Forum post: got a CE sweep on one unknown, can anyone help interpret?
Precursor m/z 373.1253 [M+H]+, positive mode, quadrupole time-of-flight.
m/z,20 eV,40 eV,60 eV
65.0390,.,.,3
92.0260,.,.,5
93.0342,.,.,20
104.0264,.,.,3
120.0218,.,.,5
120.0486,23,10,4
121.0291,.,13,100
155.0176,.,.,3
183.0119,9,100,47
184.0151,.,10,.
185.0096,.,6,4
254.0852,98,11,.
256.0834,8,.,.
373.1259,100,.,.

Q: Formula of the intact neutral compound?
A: C16H24N2O4S2
Q: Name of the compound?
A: 4-methanesulfonyl-N-[2-methyl-2-(1-oxo-1lambda4-thiomorpholin-4-yl)propyl]benzamide
Q: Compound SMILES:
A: CC(C)(CNC(=O)c1ccc(S(C)(=O)=O)cc1)N1CCS(=O)CC1
